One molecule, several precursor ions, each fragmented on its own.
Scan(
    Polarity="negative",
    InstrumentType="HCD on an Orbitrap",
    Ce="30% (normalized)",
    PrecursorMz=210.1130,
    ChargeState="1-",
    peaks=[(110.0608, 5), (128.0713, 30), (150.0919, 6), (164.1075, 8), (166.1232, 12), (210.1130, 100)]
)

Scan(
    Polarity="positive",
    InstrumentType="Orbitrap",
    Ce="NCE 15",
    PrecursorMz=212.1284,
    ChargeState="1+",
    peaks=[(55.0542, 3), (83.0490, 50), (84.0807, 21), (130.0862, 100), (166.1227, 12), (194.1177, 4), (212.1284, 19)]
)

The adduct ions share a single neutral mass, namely 211.1203 from 210.1130 as [M-H]-, 211.1211 from 212.1284 as [M+H]+.
Molecular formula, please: C11H17NO3. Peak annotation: from the [M+H]+ precursor, 194.1177 C11H16NO2+, 166.1227 C10H16NO+, 130.0862 C6H12NO2+, 84.0807 C5H10N+, 83.0490 C5H7O+. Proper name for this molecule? 1-(2-methylcyclopropanecarbonyl)piperidine-2-carboxylic acid. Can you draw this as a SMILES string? CC1CC1C(=O)N1CCCCC1C(=O)O.
